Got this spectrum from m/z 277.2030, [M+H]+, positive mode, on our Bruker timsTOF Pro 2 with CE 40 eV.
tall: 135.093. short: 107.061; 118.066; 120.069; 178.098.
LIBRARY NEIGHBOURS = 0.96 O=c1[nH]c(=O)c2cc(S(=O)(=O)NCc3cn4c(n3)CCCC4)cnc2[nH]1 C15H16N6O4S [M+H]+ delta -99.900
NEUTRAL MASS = 276.1950
FORMULA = C15H24N4O
GROUPS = urea; imidazole
SMILES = O=C(NCc1cn2c(n1)CCCC2)NCC1CCCC1
